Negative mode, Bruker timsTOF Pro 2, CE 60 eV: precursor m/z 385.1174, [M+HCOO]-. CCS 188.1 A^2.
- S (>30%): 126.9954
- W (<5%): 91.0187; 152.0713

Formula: C16H21ClN2O4
Smiles: NC(=O)CC1(O)CCCN(C(=O)CCOc2ccc(Cl)cc2)C1
